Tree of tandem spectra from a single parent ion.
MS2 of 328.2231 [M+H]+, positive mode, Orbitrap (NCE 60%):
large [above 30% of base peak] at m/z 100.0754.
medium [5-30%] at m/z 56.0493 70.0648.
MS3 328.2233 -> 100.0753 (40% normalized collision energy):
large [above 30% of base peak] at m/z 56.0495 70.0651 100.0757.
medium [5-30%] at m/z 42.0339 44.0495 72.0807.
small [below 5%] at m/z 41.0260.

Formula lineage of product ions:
C16H30N3O4+ -(C11H20N2O3)-> C5H10NO+
Q: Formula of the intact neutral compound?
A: C16H29N3O4
Q: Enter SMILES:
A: CC(C)CC(C(=O)O)N1CCN(C(=O)CN2CCOCC2)CC1
